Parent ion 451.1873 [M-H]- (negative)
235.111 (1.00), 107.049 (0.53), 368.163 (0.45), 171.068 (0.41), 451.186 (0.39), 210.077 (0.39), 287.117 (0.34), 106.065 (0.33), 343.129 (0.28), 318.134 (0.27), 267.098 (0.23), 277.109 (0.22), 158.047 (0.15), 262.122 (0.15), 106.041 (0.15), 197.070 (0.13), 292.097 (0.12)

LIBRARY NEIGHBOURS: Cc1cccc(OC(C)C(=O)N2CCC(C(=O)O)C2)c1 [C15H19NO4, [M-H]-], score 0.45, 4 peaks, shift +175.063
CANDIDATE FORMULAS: C11H31ClFN10O4P (+1.3 ppm), C22H29FN2O7 (-2.9 ppm), C18H25F5N6O2 (-3.0 ppm), C26H24N6O2 (-3.3 ppm), C18H26ClFN10O (-3.9 ppm); 100 CHNOPSFCl formulas within 5 ppm
FORMULA: C26H24N6O2
FRAGMENTS: 368.163 C25H22NO2-; 343.129 C19H15N6O-; 318.134 C18H16N5O-; 287.117 C19H15N2O-; 235.111 C17H15O-; 210.077 C11H8N5-; 107.049 C7H7O-; 106.065 C7H8N-
SMILES: CC1=C(C(=O)Nc2ccccc2C)C(c2ccccc2OCc2ccccc2)n2nnnc2N1
INSTRUMENT: Orbitrap ID-X
COLLISION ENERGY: NCE 20/30/60 merged
